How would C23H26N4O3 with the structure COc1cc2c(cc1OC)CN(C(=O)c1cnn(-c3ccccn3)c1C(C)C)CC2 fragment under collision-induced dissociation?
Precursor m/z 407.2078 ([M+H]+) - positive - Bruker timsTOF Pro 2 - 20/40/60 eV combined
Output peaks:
over 30%: 407.2082 [C23H27N4O3+] 214.0983 [C12H12N3O+]
5 to 30%: 186.1033 [C11H12N3+] 78.0339 [C5H4N+]
up to 5%: 199.0743 198.0672 [C11H8N3O+] 196.0877 [C12H10N3+] 187.1008 171.0789 170.0735 [C10H8N3+] 169.0769 [C11H9N2+] 159.0884 145.0765 143.0737 [C10H9N+]
CCS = 204.1
